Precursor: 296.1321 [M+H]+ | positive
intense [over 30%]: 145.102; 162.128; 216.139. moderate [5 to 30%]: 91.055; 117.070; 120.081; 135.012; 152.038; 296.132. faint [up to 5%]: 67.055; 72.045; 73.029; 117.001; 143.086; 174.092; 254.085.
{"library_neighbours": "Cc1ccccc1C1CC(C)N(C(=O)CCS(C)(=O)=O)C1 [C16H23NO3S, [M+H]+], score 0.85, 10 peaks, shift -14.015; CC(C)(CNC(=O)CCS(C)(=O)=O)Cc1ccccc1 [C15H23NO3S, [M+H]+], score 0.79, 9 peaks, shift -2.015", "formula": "C15H21NO3S", "fragments": "216.139 C14H18NO+, 162.128 C11H16N+, 152.038 C4H10NO3S+, 145.102 C11H13+, 135.012 C4H7O3S+, 120.081 C8H10N+, 117.070 C9H9+, 91.055 C7H7+", "diagnostic_ions": "91.055 = benzyl/tropylium", "smiles": "CS(=O)(=O)CCC(=O)NC(Cc1ccccc1)C1CC1", "instrument": "Bruker timsTOF Pro 2", "collision_energy": "20 eV", "ccs": "167.2"}
